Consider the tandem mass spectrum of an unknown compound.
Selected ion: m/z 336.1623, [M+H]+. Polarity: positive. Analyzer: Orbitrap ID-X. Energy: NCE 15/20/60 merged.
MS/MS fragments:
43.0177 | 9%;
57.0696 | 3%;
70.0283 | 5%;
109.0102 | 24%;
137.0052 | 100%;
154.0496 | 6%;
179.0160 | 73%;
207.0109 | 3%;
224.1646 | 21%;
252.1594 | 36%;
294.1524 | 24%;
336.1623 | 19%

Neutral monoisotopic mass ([M+H]+): 336.1623 - 1.0073 = 335.1550 Da
For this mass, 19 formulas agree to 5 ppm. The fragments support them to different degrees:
C13H26ClN5OS +1.1 ppm, 46%
C18H25NO3S -1.5 ppm, 100%
C12H26N5O2PS +1.6 ppm, 61%
C11H22FN7O2S +3.1 ppm, 73%
C11H25N7OS2 -3.5 ppm, 65%
C11H22FN7O2S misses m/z 154.0496; C18H25NO3S gets it as C7H8NO3+.
Looks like C18H25NO3S is the answer: fragments fit, -1.5 ppm, RDBE 7.
Can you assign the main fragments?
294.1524 C16H24NO2S+, loss of C2H2O
252.1594 C14H22NO3+, loss of C4H4S
224.1646 C13H22NO2+, loss of C5H4OS
179.0160 C9H7O2S+, loss of C9H19NO
137.0052 C7H5OS+, loss of C11H21NO2
109.0102 C6H5S+, loss of C12H21NO3
43.0177 C2H3O+, loss of C16H23NO2S
These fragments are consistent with 4-acetyl-1-(2-ethylhexyl)-3-hydroxy-5-(2-thienyl)-1,5-dihydro-2H-pyrrol-2-one, C18H25NO3S (CCCCC(CC)CN1C(=O)C(O)=C(C(C)=O)C1c1cccs1).
